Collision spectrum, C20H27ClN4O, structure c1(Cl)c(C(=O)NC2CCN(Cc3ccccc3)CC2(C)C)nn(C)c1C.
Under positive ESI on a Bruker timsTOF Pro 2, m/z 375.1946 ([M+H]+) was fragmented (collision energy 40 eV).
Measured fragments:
83.086 7
91.055 100
110.097 4
120.081 7
157.017 10
200.145 2
202.160 67
375.195 4
CCS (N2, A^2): 190.9
